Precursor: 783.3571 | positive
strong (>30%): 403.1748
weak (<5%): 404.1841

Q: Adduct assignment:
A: [2M+Na]+
Q: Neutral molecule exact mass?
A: 380.1848
Q: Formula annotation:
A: C21H24N4O3
Q: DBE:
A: 12
Q: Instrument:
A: Bruker timsTOF Pro 2
Q: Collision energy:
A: 20/40/60 eV combined
Q: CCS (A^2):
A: 281.0
